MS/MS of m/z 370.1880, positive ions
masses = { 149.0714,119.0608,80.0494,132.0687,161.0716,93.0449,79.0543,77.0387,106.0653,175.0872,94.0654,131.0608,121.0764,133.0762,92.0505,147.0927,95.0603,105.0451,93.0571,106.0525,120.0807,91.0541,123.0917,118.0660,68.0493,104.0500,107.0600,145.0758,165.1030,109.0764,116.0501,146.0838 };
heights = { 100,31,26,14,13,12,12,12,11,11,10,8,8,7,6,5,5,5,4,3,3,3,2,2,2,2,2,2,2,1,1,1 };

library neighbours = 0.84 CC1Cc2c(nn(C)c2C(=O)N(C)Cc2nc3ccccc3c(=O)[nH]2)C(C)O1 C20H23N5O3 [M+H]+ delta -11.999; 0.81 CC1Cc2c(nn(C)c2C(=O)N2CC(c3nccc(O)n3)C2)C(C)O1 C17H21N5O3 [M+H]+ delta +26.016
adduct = [M+H]+
neutral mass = 369.1801
formula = C19H23N5O3
precursor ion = C19H24N5O3+
groups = amide, benzene ring, imidazole, pyrazole
smiles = CC1Cc2c(nn(C)c2C(=O)NCCn2c(=O)[nH]c3ccccc32)C(C)O1
instrument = Bruker timsTOF Pro 2
collision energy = 60 eV
ccs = 192.7
